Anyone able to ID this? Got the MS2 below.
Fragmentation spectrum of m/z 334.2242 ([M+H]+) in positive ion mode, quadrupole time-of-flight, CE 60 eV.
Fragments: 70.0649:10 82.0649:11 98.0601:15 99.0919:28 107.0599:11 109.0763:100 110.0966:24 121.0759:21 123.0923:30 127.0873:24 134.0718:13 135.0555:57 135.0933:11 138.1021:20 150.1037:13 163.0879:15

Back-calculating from [M+H]+, 334.2242 - 1.0073 yields a neutral mass of 333.2169 Da.
Accurate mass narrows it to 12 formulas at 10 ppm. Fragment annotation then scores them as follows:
C17H27N5O2 +1.3 ppm, 100%
C12H28ClN9 +3.9 ppm, 80%
C12H25F2N9 -9.5 ppm, 87%
Discriminating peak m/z 127.0873: C17H27N5O2 explains as C6H11N2O+; C12H25F2N9 has no candidate.
C17H27N5O2 accounts for the largest share of fragment intensity and is selected (+1.3 ppm, RDBE 7).
Assign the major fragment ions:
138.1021 C7H12N3+, loss of C10H16N2O2
135.0555 C7H7N2O+, loss of C10H21N3O
127.0873 C6H11N2O+, loss of C11H17N3O
123.0923 C7H11N2+, loss of C10H17N3O2
121.0759 C7H9N2+, loss of C10H19N3O2
110.0966 C7H12N+, loss of C10H16N4O2
109.0763 C6H9N2+, loss of C11H19N3O2
99.0919 C5H11N2+, loss of C12H17N3O2
98.0601 C5H8NO+, loss of C12H20N4O
Which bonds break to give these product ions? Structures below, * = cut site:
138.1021 *NCC(*)c1cnn(C)c1C
127.0873 *CN1CCCN(*)CC1=O
123.0923 *CC(*)c1cnn(C)c1C
121.0759 *CC(*)c1cnn(C)c1C
The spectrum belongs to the C17H27N5O2 compound C1CCN(CC)C(=O)CN1C(=O)C1CNCC1c1cnn(C)c1C.
